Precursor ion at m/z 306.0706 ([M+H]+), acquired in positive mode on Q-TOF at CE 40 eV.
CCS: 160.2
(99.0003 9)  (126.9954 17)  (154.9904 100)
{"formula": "C13H14ClF2NO3", "smiles": "O=C(c1cc(O)ccc1Cl)N1CCC(F)(F)C(CO)C1"}
